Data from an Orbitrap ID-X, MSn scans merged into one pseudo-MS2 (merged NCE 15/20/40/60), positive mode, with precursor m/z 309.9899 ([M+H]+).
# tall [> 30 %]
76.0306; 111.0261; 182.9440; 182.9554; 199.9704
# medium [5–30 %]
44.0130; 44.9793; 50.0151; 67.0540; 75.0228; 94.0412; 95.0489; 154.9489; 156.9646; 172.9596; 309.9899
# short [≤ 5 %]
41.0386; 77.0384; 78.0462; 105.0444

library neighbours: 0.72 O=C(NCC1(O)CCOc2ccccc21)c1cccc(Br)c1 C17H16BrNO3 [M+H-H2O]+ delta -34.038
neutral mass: 308.9823
formula: C13H12BrNOS
precursor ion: C13H13BrNOS+
smiles: O=C(NCCc1cccs1)c1ccccc1Br
name: 2-bromo-N-[2-(thiophen-2-yl)ethyl]benzamide
